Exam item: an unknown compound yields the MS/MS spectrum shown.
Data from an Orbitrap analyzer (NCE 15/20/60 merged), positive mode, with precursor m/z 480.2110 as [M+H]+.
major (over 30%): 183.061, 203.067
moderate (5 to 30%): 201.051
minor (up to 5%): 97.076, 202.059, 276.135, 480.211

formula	C27H27F2N3O3
smiles	COC(=O)c1ccccc1NC(=O)CN1CCN(C(c2ccc(F)cc2)c2ccc(F)cc2)CC1
name	methyl 2-[({4-[bis(4-fluorophenyl)methyl]-1-piperazinyl}acetyl)amino]benzoate
